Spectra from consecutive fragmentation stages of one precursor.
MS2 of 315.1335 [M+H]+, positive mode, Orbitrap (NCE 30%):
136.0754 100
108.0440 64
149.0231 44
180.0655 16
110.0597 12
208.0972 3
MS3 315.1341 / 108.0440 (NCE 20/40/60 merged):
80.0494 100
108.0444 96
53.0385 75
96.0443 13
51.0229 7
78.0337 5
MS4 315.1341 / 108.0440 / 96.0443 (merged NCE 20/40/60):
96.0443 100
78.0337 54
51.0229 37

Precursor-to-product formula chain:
C17H19N2O4+, minus C11H13NO3 gives C6H6NO+, minus C gives C5H6NO+
formula: C17H18N2O4
name: N-[(2-ETHOXYPYRIDIN-3-YL)METHYL]-N-METHYL-2H-1,3-BENZODIOXOLE-5-CARBOXAMIDE
smiles: CN(Cc1cccnc1OCC)C(=O)c1ccc2c(c1)OCO2
